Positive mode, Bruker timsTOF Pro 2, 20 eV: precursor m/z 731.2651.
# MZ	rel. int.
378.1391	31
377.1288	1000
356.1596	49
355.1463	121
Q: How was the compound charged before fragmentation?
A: [2M+Na]+
Q: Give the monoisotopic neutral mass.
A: 354.1380
Q: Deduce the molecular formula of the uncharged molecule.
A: C20H19FN2O3
